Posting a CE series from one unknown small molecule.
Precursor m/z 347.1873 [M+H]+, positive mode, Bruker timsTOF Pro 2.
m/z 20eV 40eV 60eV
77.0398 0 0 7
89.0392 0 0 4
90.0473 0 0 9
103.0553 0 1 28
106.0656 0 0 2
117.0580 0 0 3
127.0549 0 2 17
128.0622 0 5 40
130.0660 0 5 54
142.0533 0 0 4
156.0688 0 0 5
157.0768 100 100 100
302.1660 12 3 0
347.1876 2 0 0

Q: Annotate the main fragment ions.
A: 302.1660 C20H20N3+; 157.0768 C10H9N2+; 130.0660 C9H8N+; 128.0622 C10H8+; 127.0549 C10H7+; 103.0553 C8H7+
Q: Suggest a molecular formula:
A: C21H22N4O
Q: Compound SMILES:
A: CC1CC(C(N)=O)c2ccccc2N1Cc1ccc(-n2cccn2)cc1
